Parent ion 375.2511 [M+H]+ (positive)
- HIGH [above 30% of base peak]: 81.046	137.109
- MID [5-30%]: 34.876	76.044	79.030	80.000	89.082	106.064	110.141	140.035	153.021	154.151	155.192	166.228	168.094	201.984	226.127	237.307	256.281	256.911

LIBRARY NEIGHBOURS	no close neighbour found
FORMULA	C19H30N6O2
SMILES	Cc1noc(C)c1CNC(=O)N1CCN(Cc2cnn(C(C)(C)C)c2)CC1
INSTRUMENT	Bruker timsTOF Pro 2
COLLISION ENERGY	stepped 20/40/60 eV
CCS	271.4
